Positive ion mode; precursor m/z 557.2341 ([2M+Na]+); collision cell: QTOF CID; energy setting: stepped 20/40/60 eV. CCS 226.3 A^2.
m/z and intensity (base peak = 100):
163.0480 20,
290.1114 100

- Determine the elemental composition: C12H17N3O4
- Assign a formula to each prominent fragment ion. 290.1114 C12H17N3NaO4+
- Which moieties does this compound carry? carboxylic acid, amide, morpholine, pyrazole
- Proposed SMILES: O=C(c1cc(C)n(C)n1)N1CCOCC1CC(=O)O
